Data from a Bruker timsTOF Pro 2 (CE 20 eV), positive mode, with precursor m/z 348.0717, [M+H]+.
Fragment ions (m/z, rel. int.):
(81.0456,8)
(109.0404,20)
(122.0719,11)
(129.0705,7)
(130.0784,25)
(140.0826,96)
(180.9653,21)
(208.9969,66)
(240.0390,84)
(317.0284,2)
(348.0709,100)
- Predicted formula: C16H18BrN3O
- Best-matching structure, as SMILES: CN(CC1(c2ccc(Br)cc2)CC1)C(=O)Cc1ccn[nH]1
